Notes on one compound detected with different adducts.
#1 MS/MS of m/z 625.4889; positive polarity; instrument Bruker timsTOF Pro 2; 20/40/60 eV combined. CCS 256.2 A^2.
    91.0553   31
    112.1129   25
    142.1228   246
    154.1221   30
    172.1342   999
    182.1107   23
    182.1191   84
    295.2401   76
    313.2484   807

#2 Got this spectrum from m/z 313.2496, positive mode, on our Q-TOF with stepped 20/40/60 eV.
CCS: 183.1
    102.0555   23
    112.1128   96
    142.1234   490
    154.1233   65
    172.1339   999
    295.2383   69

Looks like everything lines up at 312.2408 from 625.4889 as [2M+H]+; 312.2423 from 313.2496 as [M+H]+ neutral.
Question: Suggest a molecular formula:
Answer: C17H32N2O3
Question: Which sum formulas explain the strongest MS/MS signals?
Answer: from the [2M+H]+ precursor, 313.2484 C17H33N2O3+, 182.1191 C10H16NO2+, 172.1342 C9H18NO2+, 142.1228 C8H16NO+, 91.0553 C7H7+
Question: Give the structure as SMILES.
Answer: C(N)C(CC(=O)OCC(=O)N1C(C)CCCC1C)CC(C)C
